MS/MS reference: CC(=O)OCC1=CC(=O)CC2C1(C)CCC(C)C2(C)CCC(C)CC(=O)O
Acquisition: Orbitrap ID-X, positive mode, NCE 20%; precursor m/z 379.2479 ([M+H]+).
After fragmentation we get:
peak 95.0853 4 (C7H11+);
peak 99.0802 5 (C6H11O+);
peak 109.1010 5 (C8H13+);
peak 135.0803 5 (C9H11O+);
peak 159.1168 5 (C12H15+);
peak 173.1325 4 (C13H17+);
peak 175.1118 6 (C12H15O+);
peak 187.1478 3 (C14H19+);
peak 201.1638 4 (C15H21+);
peak 203.1431 9 (C14H19O+);
peak 241.1948 5 (C18H25+);
peak 255.2104 8 (C19H27+);
peak 259.2055 10 (C18H27O+);
peak 265.1949 5;
peak 273.2213 5 (C19H29O+);
peak 283.2058 25 (C20H27O+);
peak 301.2163 100 (C20H29O2+);
peak 319.2266 18 (C20H31O3+);
peak 361.2372 44 (C22H33O4+);
peak 379.2482 34 (C22H35O5+)
